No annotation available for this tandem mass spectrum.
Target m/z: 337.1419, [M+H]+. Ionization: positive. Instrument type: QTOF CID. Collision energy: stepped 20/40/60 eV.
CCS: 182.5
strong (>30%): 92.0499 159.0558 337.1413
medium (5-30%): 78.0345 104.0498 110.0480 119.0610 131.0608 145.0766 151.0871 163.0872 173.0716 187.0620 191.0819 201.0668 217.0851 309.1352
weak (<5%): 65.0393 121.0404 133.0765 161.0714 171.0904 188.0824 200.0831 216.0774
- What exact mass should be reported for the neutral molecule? 336.1335
- Molecular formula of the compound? C17H16N6O2
- What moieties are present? amide, pyridine
- Output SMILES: CC1CN(C(=O)c2cn(Cc3ccccn3)nn2)c2cccnc2O1
